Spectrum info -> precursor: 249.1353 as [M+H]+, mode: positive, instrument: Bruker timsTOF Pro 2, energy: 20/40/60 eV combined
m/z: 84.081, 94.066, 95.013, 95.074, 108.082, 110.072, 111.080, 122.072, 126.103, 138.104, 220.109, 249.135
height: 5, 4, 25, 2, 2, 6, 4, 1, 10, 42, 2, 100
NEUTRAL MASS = 248.1273
PRECURSOR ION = C12H17N4O2+
FRAGMENTS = 138.104 C7H12N3+, 126.103 C6H12N3+, 110.072 C5H8N3+, 95.013 C5H3O2+
FORMULA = C12H16N4O2
RDBE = 7
GROUPS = amide, furan
SMILES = CC(C)c1nnc(CNC(=O)c2ccco2)n1C
